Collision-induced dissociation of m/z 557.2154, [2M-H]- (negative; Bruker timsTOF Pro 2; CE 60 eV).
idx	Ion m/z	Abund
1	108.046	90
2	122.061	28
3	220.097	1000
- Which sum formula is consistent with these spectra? C14H17NO5
- Annotate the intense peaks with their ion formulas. 220.097 C12H14NO3-; 108.046 C6H6NO-
- Groups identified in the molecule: carboxylic acid, amide, methoxy, benzene ring
- Top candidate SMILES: COC1CC(C(=O)Nc2cccc(OCC(=O)O)c2)C1
- What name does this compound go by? 2-[3-(3-methoxycyclobutaneamido)phenoxy]acetic acid
